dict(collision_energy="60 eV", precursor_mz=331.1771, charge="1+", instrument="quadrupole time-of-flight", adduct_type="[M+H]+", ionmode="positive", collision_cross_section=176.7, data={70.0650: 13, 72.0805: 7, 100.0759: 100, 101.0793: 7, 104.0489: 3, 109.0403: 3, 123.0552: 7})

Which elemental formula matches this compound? C17H22N4O3
What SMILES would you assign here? Cc1c(NC(=O)CN2CCOCC2)c(=O)n(-c2ccccc2)n1C
